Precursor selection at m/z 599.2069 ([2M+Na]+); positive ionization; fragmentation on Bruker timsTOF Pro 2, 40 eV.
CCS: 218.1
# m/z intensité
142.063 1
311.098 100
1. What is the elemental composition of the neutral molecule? C13H15F3N2O2
2. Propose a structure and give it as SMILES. N1(C(=O)NCc2ccc(F)c(F)c2)CC(F)CC1CO
3. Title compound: N-[(3,4-difluorophenyl)methyl]-4-fluoro-2-(hydroxymethyl)pyrrolidine-1-carboxamide
